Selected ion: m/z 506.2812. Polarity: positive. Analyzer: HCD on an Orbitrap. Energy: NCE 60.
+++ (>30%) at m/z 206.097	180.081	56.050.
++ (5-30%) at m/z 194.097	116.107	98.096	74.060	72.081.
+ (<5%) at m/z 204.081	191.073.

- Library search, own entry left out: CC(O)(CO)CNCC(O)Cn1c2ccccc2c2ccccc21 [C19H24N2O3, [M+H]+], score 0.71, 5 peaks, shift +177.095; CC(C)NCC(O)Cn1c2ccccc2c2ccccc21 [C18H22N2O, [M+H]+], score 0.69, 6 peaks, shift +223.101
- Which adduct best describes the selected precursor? [M+H]+
- What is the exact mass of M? 505.2729
- Top-ranked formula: C33H35N3O2
- Key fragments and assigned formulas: 206.097 C15H12N+, 180.081 C13H10N+, 98.096 C6H12N+, 72.081 C4H10N+, 56.050 C3H6N+
- Structure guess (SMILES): CC(C)NCC(O)COC(Cn1c2ccccc2c2ccccc21)Cn1c2ccccc2c2ccccc21
